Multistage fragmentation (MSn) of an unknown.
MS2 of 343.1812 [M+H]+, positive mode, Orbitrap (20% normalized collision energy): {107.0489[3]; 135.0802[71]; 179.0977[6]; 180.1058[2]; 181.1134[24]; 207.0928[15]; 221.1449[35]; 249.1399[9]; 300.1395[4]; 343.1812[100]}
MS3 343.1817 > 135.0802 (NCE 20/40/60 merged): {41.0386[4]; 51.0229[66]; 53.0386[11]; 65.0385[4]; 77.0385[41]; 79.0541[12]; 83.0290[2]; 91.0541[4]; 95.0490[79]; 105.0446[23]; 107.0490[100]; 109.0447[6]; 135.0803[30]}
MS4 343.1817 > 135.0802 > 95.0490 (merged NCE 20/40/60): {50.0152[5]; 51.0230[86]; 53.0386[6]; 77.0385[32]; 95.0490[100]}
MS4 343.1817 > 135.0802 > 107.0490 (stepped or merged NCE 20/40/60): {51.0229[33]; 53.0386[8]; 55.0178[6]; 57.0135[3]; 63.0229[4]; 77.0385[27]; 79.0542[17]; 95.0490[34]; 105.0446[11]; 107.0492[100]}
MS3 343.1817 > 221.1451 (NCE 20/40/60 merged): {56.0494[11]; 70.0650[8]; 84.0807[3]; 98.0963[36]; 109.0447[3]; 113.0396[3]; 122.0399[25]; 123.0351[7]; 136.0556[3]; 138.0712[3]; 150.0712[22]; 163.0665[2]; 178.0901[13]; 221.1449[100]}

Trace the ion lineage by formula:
C20H24FN2O2+ -(C11H13FN2O)-> C9H11O+ -(C3H4)-> C6H7O+
C20H24FN2O2+ -(C11H13FN2O)-> C9H11O+ -(C2H4)-> C7H7O+
C20H24FN2O2+ -(C7H6O2)-> C13H18FN2+
FORMULA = C20H23FN2O2
SMILES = CCC(Oc1ccccc1)C(=O)N1CCN(c2ccc(F)cc2)CC1
NAME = 1-(4-fluorophenyl)-4-(2-phenoxybutanoyl)piperazine
